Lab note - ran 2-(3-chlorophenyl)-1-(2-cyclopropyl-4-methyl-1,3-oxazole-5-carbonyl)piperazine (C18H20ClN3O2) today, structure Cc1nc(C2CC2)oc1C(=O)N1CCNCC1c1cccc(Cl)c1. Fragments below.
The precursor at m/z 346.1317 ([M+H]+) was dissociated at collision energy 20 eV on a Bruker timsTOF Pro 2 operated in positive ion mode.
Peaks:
- HIGH [above 30% of base peak]: 193.0977	346.1319
- MID [5-30%]: 150.0556	329.1061
- LOW [below 5%]: 223.0637
